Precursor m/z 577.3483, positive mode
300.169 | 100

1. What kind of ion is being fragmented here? [2M+Na]+
2. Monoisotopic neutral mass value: 277.1790
3. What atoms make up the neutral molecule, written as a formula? C15H23N3O2
4. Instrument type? Bruker timsTOF Pro 2
5. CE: 20 eV
6. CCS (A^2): 236.4
